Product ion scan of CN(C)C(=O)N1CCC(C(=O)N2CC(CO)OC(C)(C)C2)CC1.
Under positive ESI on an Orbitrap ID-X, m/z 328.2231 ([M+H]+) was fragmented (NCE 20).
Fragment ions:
[(110.096 2) [C7H12N+],(112.076 8) [C6H10NO+],(128.107 5) [C7H14NO+],(166.123 2) [C10H16NO+],(183.113 7) [C9H15N2O2+],(221.165 4) [C13H21N2O+],(239.176 13) [C13H23N2O2+],(283.166 100) [C14H23N2O4+],(328.223 50) [C16H30N3O4+]]
